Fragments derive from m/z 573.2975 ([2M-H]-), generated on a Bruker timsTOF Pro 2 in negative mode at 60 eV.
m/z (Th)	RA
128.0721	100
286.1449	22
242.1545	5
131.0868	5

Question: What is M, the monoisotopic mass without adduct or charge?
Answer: 287.1521
Question: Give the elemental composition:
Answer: C17H21NO3
Question: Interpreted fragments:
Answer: 286.1449 C17H20NO3-, 242.1545 C16H20NO-, 131.0868 C10H11-, 128.0721 C6H10NO2-
Question: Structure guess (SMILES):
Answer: O=C(O)C1CCCN(C(=O)C2CCCc3ccccc32)C1
